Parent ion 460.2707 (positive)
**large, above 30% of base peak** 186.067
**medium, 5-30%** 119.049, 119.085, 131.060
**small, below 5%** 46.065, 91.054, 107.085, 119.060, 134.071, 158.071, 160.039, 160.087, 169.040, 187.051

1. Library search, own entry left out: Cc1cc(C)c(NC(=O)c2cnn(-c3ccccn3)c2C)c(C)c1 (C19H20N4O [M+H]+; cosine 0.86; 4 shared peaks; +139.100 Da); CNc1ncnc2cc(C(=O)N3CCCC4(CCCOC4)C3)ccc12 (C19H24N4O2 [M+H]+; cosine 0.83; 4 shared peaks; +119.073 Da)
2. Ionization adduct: [M+H]+
3. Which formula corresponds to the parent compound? C27H33N5O2
4. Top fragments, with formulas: 186.067 C10H8N3O+, 160.087 C9H10N3+, 158.071 C9H8N3+, 131.060 C8H7N2+, 119.060 C7H7N2+, 119.049 C8H7O+
5. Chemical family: Pyrazoles
6. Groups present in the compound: amide, benzene ring, pyrazole
7. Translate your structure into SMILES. n1(-c2ccccc2)ncc(C(=O)NCc2ccc(C(=O)NCCCC3CCCCC3)cc2)c1N
8. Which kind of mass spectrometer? Orbitrap ID-X
9. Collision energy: NCE 60
